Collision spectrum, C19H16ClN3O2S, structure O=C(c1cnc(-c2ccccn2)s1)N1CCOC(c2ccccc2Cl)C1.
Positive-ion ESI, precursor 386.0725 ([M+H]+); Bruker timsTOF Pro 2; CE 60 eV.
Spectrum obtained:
70.0290 5 C3H4NO+
78.0342 11 C5H4N+
91.0546 2 C7H7+
105.0451 39
115.0551 2 C9H7+
119.0604 2
122.0064 16
125.0151 5 C7H6Cl+
134.0064 5
135.0140 5
137.0155 3 C8H6Cl+
160.0347 3
161.0174 100 C8H5N2S+
163.0326 13 C8H7N2S+
164.0285 3
189.0125 12 C9H5N2OS+
CCS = 190.4
